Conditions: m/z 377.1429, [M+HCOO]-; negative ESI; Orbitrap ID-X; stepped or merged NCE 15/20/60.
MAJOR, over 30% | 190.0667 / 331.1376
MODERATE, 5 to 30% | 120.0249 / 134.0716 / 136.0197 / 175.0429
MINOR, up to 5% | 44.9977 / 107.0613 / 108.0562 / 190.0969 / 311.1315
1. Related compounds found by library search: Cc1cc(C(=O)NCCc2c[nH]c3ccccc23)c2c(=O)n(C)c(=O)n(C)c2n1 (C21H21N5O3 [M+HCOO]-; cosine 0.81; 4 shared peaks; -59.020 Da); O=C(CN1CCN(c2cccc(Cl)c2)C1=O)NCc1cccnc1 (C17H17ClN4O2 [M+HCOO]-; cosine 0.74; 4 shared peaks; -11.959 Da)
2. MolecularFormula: C17H18F2N4O
3. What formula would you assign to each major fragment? 331.1376 C17H17F2N4O-, 120.0249 C7H3FN-
4. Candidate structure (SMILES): Cc1ccc(N2CCCC(C(=O)Nc3ccc(F)cc3F)C2)nn1
